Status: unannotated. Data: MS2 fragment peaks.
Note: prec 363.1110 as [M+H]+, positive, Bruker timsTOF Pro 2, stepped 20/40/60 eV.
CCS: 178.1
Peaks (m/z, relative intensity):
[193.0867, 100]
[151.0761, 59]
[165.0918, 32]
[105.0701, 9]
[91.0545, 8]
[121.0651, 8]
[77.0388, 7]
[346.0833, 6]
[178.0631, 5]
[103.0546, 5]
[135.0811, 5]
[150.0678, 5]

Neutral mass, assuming [M+H]+: 363.1110 - 1.0073 = 362.1037 Da.
Formula: C18H19ClN2O4, +1.1 ppm, RDBE 10 (one of 116 candidates at 10 ppm).
Key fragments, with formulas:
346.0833 C18H17ClNO4+, loss of ammonia (H3N)
193.0867 C11H13O3+, loss of C7H7ClN2O
165.0918 C10H13O2+, loss of C8H7ClN2O2
151.0761 C9H11O2+, loss of C9H9ClN2O2
121.0651 C8H9O+, loss of C10H11ClN2O3
105.0701 C8H9+, loss of C10H11ClN2O4
103.0546 C8H7+, loss of C10H13ClN2O4
91.0545 C7H7+, loss of C11H13ClN2O4; benzyl/tropylium
77.0388 C6H5+, loss of C12H15ClN2O4; phenyl
Output: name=2-chloro-5-[3-(3,5-dimethoxyphenyl)propanamido]benzamide; formula=C18H19ClN2O4; smiles=COc1cc(CCC(=O)Nc2ccc(Cl)c(C(N)=O)c2)cc(OC)c1
